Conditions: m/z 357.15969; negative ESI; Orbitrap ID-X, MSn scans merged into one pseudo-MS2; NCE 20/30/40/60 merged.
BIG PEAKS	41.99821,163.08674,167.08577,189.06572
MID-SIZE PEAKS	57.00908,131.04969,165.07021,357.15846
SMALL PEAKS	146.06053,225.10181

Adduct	[M-H]-
Neutral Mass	358.1681
Candidate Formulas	C15H26N4O4S (-1.4 ppm), C17H33Cl2FS (+1.6 ppm), C12H24F2N4O6 (+1.6 ppm), C23H22N2O2 (-3.2 ppm), C14H29F2N2O2PS (+4.0 ppm); 32 CHNOPSFCl formulas within 5 ppm
Formula	C23H22N2O2
Smiles	O=C(CCc1ccccc1)NNC(=O)C(c1ccccc1)c1ccccc1
